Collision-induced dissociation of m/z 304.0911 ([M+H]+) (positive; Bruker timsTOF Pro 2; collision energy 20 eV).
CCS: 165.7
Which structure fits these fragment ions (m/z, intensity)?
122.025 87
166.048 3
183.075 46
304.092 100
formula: C12H12F3N3O3
smiles: NC(=O)C1CN(C(=O)c2ccc(O)nc2)CC1C(F)(F)F
